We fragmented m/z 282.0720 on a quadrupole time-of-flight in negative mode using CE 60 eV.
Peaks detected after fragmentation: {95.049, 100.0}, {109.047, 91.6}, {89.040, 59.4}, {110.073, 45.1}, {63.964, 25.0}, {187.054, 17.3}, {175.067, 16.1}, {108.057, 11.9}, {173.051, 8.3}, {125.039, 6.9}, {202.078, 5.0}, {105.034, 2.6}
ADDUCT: [M-H]-
FORMULA: C12H14FN3O2S
NAME: N-(1,3-dimethyl-1H-pyrazol-5-yl)-3-fluoro-4-methylbenzene-1-sulfonamide
SMILES: Cc1cc(NS(=O)(=O)c2ccc(C)c(F)c2)n(C)n1
